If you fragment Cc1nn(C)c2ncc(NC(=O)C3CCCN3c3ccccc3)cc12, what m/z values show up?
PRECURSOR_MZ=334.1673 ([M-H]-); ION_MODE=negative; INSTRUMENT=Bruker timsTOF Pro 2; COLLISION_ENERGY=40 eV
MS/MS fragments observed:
Peak Mass RA Annotation
1 92.0511 77 C6H6N-
2 105.0327 27
3 118.0644 31 C8H8N-
4 120.0568 219
5 146.0594 430 C9H8NO-
6 161.0825 1000 C8H9N4-
7 173.0468 100 C8H5N4O-
8 187.0610 24 C9H7N4O-
9 306.1335 24 C17H16N5O-
10 334.1680 240
